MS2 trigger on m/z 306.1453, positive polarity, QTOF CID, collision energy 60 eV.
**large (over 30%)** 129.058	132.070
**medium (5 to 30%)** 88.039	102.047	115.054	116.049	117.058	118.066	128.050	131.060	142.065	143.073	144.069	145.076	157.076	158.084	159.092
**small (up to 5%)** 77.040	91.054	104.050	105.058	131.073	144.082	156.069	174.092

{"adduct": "[M+H]+", "neutral_mass": "305.1376", "precursor_ion": "C15H20N3O4+", "fragments": "145.076 C9H9N2+, 132.070 C8H8N2+, 129.058 C9H7N+", "formula": "C15H19N3O4", "rdbe": "8", "groups": "amide; methoxy; carbamate; benzene ring; indole", "smiles": "COCCn1ccc2cc(NC(=O)CNC(=O)OC)ccc21"}
